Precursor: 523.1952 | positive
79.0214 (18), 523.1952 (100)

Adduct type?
[M+H]+
Formula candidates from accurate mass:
C22H35O12P (+2.5 ppm), C23H28F2N6O4S (+3.5 ppm), C30H34O4S2 (-3.7 ppm), C18H36Cl2N4O9 (+3.8 ppm), C24H36ClFO7S (+4.8 ppm); 214 CHNOPSFCl formulas within 5 ppm
Neutral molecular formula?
C23H28F2N6O4S
Can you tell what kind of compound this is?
Organoheterocyclic compounds / Triazolopyrimidines
Enter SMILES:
n1c(SCCC)nc(NC2CC2c2ccc(F)c(F)c2)c2nnn(C3CC(OCCO)C(O)C3O)c12
Proper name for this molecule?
Ticagrelor
Instrument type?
Orbitrap ID-X
Energy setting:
20% (normalized)
